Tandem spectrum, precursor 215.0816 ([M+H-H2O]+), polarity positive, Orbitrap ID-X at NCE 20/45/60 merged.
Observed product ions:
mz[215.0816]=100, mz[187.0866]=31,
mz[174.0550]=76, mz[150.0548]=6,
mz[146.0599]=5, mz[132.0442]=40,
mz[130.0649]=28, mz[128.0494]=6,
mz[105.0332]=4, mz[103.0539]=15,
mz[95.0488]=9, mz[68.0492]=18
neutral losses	CO (carbon monoxide) to 187.0866
formula	C12H12N2O3
smiles	Cn1c(CCC(=O)O)nc2ccccc2c1=O
